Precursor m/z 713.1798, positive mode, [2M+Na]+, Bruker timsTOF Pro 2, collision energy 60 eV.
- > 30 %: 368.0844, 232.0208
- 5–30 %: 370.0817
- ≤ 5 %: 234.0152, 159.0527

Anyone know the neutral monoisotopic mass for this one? 345.0947. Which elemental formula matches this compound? C17H16FN3O2S. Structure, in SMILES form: O=C1C(Sc2nc(=O)ccn2C2CC2)CCN1c1ccccc1F. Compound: 1-cyclopropyl-2-{[1-(2-fluorophenyl)-2-oxopyrrolidin-3-yl]sulfanyl}-1,4-dihydropyrimidin-4-one.
